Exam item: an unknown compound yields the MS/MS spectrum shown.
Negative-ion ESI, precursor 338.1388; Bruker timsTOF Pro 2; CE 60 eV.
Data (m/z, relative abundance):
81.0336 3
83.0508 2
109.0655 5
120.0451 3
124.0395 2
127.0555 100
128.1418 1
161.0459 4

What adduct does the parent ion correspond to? [M-H]-
What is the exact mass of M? 339.1471
Assigned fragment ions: 161.0459 C9H7NO2-; 127.0555 C10H7-; 120.0451 C7H6NO-; 109.0655 C7H9O-; 81.0336 C5H5O-
Peak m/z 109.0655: C7H9O-
m/z 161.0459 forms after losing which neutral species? C11H13O2
What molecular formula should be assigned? C20H21NO4
DBE: 11
Translate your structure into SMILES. O=C(O)C1CC(C(=O)N2CC(OCc3cccc4ccccc34)C2)C1
